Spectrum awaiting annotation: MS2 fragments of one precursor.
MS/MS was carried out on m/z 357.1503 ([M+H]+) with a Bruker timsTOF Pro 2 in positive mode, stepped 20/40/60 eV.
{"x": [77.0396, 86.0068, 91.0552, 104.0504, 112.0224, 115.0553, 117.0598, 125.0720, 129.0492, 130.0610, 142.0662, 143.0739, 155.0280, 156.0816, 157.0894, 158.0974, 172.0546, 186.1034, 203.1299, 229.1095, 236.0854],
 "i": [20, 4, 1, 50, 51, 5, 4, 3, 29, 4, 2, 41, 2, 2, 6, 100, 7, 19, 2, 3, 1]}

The [M+H]+ assignment implies a neutral mass of 357.1503 - 1.0073 = 356.1430 Da.
Formula: C17H20N6OS, +3.1 ppm, RDBE 11 (one of 79 candidates at 10 ppm).
Fragment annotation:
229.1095 C12H13N4O+, loss of C5H8N2S
186.1034 C11H12N3+, loss of C6H9N3OS
172.0546 C6H10N3OS+, loss of C11H11N3
129.0492 C5H9N2S+, loss of C12H12N4O
112.0224 C5H6NS+, loss of C12H15N5O
86.0068 C3H4NS+, loss of C14H17N5O
77.0396 C6H5+, loss of C11H16N6OS; phenyl
Here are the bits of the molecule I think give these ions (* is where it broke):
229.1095 *C(=O)NC(C)(C)c1cn(-c2ccccc2)nn1
186.1034 *C(C)(C)c1cn(-c2ccccc2)nn1
172.0546 *NC(=O)NC(C)c1nccs1
129.0492 *NC(C)c1nccs1
Identified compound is 3-[2-(1-phenyl-1H-1,2,3-triazol-4-yl)propan-2-yl]-1-[1-(1,3-thiazol-2-yl)ethyl]urea; C17H20N6OS; CC(NC(=O)NC(C)(C)c1cn(-c2ccccc2)nn1)c1nccs1
Chiral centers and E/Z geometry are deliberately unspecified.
